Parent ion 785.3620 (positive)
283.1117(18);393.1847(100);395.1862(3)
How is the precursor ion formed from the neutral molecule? [2M+H]+. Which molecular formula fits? C20H28N2O4S. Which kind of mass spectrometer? Bruker timsTOF Pro 2. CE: 40 eV. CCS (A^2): 275.7.
